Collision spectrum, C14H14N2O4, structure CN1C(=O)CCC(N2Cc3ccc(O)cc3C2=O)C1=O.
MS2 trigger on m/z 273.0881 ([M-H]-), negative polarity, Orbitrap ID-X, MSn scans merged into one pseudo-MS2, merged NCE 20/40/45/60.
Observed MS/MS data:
s above 30% of base peak: 160.040 [C9H6NO2-], 188.071 [C11H10NO2-], 273.088 [C14H13N2O4-]
m 5-30%: 41.998 [CNO-], 159.032 [C9H5NO2-], 174.056 [C10H8NO2-], 216.066 [C12H10NO3-]
